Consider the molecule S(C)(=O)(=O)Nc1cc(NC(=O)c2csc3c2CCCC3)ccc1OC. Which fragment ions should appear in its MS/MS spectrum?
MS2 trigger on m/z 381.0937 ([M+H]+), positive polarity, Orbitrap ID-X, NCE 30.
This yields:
165.037 52 C9H9OS+
285.082 3 C16H15NO2S+
287.085 11 C15H15N2O2S+
302.108 100 C16H18N2O2S+
